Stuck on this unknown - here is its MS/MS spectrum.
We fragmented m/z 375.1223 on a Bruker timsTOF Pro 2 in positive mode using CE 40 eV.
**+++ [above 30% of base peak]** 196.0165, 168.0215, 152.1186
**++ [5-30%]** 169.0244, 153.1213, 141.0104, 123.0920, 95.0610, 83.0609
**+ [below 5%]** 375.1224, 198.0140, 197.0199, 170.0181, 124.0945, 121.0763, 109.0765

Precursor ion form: [M+H]+. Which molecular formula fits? C18H19ClN4O3. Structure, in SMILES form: Cn1ccnc1C1CCN(C(=O)CN2C(=O)COc3ccc(Cl)cc32)C1.
